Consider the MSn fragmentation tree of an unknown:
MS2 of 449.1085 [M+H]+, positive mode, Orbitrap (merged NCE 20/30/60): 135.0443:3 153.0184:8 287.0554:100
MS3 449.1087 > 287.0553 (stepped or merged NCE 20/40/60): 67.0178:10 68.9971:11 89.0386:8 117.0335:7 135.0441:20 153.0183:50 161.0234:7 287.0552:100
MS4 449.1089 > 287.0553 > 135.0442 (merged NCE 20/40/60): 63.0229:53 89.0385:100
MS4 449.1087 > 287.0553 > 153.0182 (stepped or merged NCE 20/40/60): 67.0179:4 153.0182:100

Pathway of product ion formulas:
C21H21O11+ -(C6H10O5)-> C15H11O6+ -(C7H4O4)-> C8H7O2+
FORMULA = C21H20O11
CLASS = Flavonoid glycosides
SMILES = O=c1cc(-c2ccc(O)c(O)c2)oc2cc(OC3OC(CO)C(O)C(O)C3O)cc(O)c12
NAME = Cynaroside
